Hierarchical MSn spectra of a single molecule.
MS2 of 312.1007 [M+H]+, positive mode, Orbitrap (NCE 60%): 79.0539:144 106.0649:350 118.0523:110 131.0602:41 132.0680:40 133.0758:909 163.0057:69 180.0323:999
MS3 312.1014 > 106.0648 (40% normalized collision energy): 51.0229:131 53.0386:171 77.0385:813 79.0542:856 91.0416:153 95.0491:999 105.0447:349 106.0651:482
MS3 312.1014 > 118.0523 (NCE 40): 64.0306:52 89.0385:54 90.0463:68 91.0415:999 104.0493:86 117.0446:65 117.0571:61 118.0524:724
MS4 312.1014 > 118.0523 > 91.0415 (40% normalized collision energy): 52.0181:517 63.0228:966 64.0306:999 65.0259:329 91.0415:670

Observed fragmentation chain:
C16H15ClN5+ -(C9H7ClN4)-> C7H8N+
C16H15ClN5+ -(C9H9ClN3)-> C7H6N2+ -(CHN)-> C6H5N+
formula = C16H14ClN5
smiles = Clc1ccc2ncnc(N3C4CCC3c3cn[nH]c3C4)c2c1
